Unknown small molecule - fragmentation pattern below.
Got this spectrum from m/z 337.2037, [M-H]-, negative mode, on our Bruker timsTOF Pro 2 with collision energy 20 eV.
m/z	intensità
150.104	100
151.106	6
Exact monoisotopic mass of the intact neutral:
338.2107
What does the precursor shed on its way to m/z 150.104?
C12H13NO
Assigned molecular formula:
C20H26N4O
Which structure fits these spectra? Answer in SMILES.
O=C(NC(c1ccccc1)C1CCC1)N1CCCC(c2ncc[nH]2)C1
